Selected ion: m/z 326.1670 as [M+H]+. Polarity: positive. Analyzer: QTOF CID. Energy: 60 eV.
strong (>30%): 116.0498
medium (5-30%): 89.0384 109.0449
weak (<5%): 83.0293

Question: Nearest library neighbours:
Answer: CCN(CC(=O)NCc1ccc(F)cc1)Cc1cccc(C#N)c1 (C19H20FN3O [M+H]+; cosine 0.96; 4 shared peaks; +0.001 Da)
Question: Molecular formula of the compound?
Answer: C19H20FN3O
Question: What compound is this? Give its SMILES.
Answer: CCN(CC(=O)NCc1ccc(F)cc1)Cc1ccccc1C#N
Question: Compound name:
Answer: 2-{[(2-cyanophenyl)methyl](ethyl)amino}-N-[(4-fluorophenyl)methyl]acetamide
